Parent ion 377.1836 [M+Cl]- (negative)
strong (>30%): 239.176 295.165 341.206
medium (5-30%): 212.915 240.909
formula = C17H30N2O5
fragments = 341.206 C17H29N2O5-, 295.165 C15H23N2O4-, 239.176 C13H23N2O2-
smiles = CCOC(=O)C1OC1C(=O)NC(CC(C)C)C(=O)NCCC(C)C
name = Aloxistatin
instrument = Orbitrap ID-X
collision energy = 20% (normalized)
